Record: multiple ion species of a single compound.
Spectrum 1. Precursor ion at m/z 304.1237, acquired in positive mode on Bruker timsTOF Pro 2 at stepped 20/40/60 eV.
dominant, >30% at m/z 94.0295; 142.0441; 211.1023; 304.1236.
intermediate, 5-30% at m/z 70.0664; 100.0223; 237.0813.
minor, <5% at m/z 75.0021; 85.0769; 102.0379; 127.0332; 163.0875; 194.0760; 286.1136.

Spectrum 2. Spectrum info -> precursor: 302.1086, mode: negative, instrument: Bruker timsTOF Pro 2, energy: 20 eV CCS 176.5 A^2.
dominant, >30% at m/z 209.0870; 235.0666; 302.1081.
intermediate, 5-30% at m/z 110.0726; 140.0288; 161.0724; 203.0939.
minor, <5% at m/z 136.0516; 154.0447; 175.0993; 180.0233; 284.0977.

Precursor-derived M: 303.1164 from 304.1237 as [M+H]+, 303.1159 from 302.1086 as [M-H]-.
formula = C14H17N5OS
fragments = from the [M-H]- precursor, 235.0666 C10H11N4OS-, 209.0870 C9H13N4S-, 161.0724 C9H9N2O-, 140.0288 C5H6N3S-
smiles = O=C(NC1(CNc2nc(C3CC3)ns2)CC1)c1ccc[nH]1
